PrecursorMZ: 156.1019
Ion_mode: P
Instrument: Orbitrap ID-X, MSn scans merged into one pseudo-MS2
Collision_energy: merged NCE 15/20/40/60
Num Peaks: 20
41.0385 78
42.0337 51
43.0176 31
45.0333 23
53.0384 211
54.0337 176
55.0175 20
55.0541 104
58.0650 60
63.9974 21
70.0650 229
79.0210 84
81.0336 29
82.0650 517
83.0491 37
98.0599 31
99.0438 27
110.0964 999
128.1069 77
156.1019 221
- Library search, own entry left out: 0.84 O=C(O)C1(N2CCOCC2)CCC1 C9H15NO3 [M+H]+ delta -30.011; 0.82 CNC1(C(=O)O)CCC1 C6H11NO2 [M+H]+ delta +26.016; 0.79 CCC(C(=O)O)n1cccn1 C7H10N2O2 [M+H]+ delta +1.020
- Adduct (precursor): [M+H]+
- Formula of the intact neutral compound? C8H13NO2
- Which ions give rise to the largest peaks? 110.0964 C7H12N+; 82.0650 C5H8N+; 70.0650 C4H8N+
- Compound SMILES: C(=O)(O)C1(NC2CC2)CCC1
- Which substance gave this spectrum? 1-(cyclopropylamino)cyclobutane-1-carboxylic acid
